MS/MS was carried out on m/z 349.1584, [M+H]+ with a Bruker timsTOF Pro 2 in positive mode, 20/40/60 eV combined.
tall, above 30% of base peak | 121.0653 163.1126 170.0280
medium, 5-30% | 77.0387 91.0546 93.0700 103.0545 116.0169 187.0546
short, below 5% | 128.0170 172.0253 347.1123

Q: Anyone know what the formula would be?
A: C18H24N2O3S
Q: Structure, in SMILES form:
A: Cc1csc(=O)n1CCC(=O)NC(C)c1cccc(OC(C)C)c1
